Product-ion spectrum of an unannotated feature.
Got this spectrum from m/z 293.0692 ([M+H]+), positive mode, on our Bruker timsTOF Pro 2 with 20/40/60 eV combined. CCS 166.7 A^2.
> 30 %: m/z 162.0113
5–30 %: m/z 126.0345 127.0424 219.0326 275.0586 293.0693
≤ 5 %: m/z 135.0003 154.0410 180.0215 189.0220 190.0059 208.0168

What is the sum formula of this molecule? C14H13ClN2O3. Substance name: 3-[(7-chloroquinolin-2-yl)formamido]-2-methylpropanoic acid. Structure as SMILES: c1cc(Cl)cc2nc(C(=O)NCC(C)C(=O)O)ccc12.
